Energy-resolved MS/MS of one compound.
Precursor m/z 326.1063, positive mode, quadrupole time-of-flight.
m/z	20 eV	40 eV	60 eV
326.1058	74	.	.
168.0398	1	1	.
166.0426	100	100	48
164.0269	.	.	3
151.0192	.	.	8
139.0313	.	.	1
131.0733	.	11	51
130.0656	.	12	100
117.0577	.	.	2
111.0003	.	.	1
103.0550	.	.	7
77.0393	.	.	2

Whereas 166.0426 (C9H9ClN+) is the most intense fragment under gentle conditions, 130.0656 (C9H8N+) prevails under harsh ones.
ADDUCT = [M+H]+
FORMULA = C18H16ClN3O
SMILES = Cn1c(CN2CCc3c(Cl)cccc32)nc2ccccc2c1=O
